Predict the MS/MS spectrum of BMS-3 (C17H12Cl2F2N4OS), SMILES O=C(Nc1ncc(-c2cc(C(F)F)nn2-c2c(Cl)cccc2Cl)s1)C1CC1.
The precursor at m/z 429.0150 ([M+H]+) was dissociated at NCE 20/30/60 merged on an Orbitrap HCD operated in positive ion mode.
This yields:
major [above 30% of base peak]	69.0331 [C4H5O+] 360.9882 [C13H9Cl2F2N4S+] 429.0147 [C17H13Cl2F2N4OS+]
moderate [5-30%]	53.0020 [C3HO+] 283.9982 298.9609
minor [below 5%]	263.9915 340.9822 [C13H8Cl2FN4S+]
